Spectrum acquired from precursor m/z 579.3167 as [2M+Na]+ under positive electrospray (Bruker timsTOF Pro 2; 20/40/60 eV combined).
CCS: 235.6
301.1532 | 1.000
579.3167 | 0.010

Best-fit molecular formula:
C15H22N2O3
Annotate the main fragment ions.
301.1532 C15H22N2NaO3+
